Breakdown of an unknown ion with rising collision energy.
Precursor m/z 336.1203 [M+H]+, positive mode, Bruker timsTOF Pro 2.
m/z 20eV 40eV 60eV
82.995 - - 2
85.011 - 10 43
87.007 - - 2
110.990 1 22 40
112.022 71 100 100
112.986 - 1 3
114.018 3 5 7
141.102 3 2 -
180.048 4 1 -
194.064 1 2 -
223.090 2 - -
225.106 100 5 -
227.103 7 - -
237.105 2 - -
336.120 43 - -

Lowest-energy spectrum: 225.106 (C11H17N2OS+) on top. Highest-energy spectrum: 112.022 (C5H6NS+) on top.
fragments: 225.106 C11H17N2OS+, 112.022 C5H6NS+, 110.990 C5H3OS+, 85.011 C4H5S+
formula: C16H21N3OS2
smiles: Cc1ncsc1CN(C)CC1CCN(C(=O)c2cccs2)C1
